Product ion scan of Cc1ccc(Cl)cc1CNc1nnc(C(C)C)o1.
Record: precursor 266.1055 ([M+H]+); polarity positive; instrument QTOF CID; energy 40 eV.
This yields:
77.0393: 6 = C6H5+, 103.0552: 21 = C8H7+, 104.0625: 8 = C8H8+, 139.0318: 100 = C8H8Cl+
